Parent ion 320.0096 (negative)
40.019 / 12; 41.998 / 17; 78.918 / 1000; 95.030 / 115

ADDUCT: [M-H]-
FORMULA: C15H13BrFNO
FRAGMENTS: 95.030 C6H4F-; 78.918 Br-
NAME: N-[1-(4-bromophenyl)ethyl]-4-fluorobenzamide
SMILES: CC(NC(=O)c1ccc(F)cc1)c1ccc(Br)cc1
INSTRUMENT: Orbitrap ID-X
COLLISION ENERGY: 60% (normalized)
